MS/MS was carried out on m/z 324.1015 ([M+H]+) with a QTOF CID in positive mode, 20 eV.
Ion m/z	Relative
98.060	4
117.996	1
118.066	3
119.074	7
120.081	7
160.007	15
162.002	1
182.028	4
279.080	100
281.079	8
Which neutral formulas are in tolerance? C14H17N3O4S (+0.8 ppm), C9H20F2NO7P (-1.0 ppm), C22H13NO2 (-1.3 ppm), C17H14ClN5 (+1.4 ppm), C13H20F2NO2PS (+6.7 ppm); 64 CHNOPSFCl formulas within 10 ppm
Q: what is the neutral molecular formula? C14H17N3O4S
Label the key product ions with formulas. 279.080 C13H15N2O3S+; 160.007 C5H6NO3S+; 120.081 C8H10N+
Which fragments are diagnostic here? 120.081 = phenylalanine immonium
SMILES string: Cc1noc(C)c1S(=O)(=O)NC(Cc1ccccc1)C(N)=O
